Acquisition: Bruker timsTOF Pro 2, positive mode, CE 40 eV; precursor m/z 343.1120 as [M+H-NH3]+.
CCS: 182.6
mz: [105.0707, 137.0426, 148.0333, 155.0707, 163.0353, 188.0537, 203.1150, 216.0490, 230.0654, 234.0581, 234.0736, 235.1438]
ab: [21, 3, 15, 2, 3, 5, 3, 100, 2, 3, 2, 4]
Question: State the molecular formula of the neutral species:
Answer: C18H21N3O3S
Question: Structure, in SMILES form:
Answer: C(c1ccc(C)cc1)c1nc(C(=O)N2CCOC(C)C2C(N)=O)cs1
